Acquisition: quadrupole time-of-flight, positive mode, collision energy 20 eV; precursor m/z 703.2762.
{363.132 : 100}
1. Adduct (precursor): [2M+Na]+
2. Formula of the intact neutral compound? C19H20N2O4
3. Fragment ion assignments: 363.132 C19H20N2NaO4+
